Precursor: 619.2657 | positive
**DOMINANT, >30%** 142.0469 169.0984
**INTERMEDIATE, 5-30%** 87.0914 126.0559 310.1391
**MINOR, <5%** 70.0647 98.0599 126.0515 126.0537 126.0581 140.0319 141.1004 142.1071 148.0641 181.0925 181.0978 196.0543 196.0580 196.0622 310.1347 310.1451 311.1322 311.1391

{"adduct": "[2M+H]+", "formula": "C15H17F2N3O2", "fragments": "87.0914 C4H11N2+", "diagnostic_ions": "70.0647 = pyrrolinium (proline/pyrrolidine immonium)", "groups": "amide; lactam; secondary amine; benzene ring; piperazine; aryl fluoride", "smiles": "O=C(C1CC(=O)N(c2ccc(F)cc2F)C1)N1CCNCC1", "instrument": "Bruker timsTOF Pro 2", "collision_energy": "60 eV", "ccs": "239.9"}
